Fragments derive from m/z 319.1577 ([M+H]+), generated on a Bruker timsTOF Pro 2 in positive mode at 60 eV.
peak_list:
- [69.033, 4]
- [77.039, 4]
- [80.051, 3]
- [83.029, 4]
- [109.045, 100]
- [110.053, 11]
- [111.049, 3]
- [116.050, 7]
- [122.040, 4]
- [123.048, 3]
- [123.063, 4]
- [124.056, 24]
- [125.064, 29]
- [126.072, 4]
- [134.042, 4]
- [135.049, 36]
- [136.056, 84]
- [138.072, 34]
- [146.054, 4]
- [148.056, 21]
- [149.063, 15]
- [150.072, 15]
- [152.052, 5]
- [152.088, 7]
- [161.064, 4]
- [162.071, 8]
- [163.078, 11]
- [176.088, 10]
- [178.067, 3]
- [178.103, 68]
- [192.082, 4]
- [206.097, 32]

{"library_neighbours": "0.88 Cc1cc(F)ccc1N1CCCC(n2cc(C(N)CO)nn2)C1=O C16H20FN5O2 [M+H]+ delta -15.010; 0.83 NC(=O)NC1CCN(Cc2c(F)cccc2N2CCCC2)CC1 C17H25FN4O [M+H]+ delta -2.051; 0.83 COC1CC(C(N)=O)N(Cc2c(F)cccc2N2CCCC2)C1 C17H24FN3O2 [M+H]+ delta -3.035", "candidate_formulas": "C16H22N4OS (-3.2 ppm), C16H19FN4O2 (+3.8 ppm), C13H23ClF4N2 (+5.8 ppm), C21H19FN2 (-8.8 ppm); 36 CHNOPSFCl formulas within 10 ppm", "formula": "C16H19FN4O2", "fragments": "178.103 C11H13FN+; 138.072 C8H9FN+; 136.056 C8H7FN+; 135.049 C8H6FN+; 109.045 C7H6F+", "diagnostic_ions": "109.045 = fluorobenzyl", "rdbe": "9", "smiles": "Cc1cc(F)ccc1N1CCCC(n2cc(CCO)nn2)C1=O", "name": "1-(4-fluoro-2-methylphenyl)-3-[4-(2-hydroxyethyl)-1H-1,2,3-triazol-1-yl]piperidin-2-one"}
